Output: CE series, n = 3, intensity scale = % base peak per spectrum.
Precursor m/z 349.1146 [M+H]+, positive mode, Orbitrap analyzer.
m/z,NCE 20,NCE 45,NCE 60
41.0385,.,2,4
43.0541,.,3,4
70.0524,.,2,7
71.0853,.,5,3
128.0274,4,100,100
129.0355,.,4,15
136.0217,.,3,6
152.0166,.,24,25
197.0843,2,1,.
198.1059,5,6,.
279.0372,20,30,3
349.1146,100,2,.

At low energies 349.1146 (C16H21N4OS2+) dominates the spectrum; 128.0274 (C4H6N3S+) does so at high energies.
Question: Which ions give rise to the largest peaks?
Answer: 279.0372 C11H11N4OS2+; 152.0166 C7H6NOS+; 129.0355 C4H7N3S+; 128.0274 C4H6N3S+
Question: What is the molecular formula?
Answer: C16H20N4OS2
Question: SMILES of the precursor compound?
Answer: CC(C)CCSc1nnc(Cn2c(=O)sc3ccccc32)n1C
